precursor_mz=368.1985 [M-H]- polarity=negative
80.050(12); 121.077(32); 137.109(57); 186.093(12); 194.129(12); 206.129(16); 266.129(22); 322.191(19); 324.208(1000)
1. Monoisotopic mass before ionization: 369.2052
2. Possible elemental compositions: C14H27N9OS (-0.4 ppm), C21H27N3O3 (+1.4 ppm), C21H30ClF2N (+6.2 ppm), C17H23N9O (+8.7 ppm); 46 CHNOPSFCl formulas within 10 ppm
3. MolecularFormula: C21H27N3O3
4. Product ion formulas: 324.208 C20H26N3O-; 137.109 C8H13N2-; 121.077 C7H9N2-
5. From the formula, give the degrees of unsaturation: 10
6. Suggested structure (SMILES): Cc1cc(C(=O)N2CCC(C(=O)O)(c3ccccc3)CC2)nn1C(C)(C)C
7. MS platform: Bruker timsTOF Pro 2
8. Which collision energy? 20/40/60 eV combined
9. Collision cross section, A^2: 216.0
